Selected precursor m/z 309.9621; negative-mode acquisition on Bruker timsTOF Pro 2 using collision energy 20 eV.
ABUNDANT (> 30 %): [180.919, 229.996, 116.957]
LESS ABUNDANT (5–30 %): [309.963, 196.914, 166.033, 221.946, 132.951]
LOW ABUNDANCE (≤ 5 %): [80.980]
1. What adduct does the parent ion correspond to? [M-H]-
2. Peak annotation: 229.996 C8H8NO3S2-, 221.946 C6H5ClNO2S2-, 180.919 C4H2ClO2S2-, 116.957 C4H2ClS-
3. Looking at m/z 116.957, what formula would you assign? C4H2ClS-
4. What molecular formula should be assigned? C9H10ClNO5S2
5. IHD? 5
6. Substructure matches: carboxylic acid; sulfonamide; morpholine; thiophene; aryl chloride
7. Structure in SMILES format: O=C(O)C1COCCN1S(=O)(=O)c1ccc(Cl)s1
